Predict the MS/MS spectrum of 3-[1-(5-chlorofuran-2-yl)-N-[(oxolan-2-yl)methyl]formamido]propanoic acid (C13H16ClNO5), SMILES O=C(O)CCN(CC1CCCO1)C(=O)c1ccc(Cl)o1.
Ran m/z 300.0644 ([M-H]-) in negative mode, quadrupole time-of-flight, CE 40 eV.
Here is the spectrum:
          mz            I   Annotation
     65.0038           24        C4HO-
    100.9801           51     C4H2ClO-
    192.0671          100   C10H10NO3-
    228.0441           10 C10H11ClNO3-
